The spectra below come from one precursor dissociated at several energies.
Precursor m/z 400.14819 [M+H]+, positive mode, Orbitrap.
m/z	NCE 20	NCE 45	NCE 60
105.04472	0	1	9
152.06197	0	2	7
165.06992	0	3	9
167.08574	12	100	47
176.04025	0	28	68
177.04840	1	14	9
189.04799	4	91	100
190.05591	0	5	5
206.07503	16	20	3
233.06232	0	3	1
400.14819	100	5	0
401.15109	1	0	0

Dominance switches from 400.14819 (C24H22N3OS+) to 189.04799 (C10H9N2S+) across the collision energy range.
Q: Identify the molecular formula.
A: C24H21N3OS
Q: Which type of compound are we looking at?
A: Benzenoids > Benzene and substituted derivatives > Diphenylmethanes
Q: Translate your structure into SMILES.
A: O=C(NCCc1csc(-c2ccncc2)n1)C(c1ccccc1)c1ccccc1
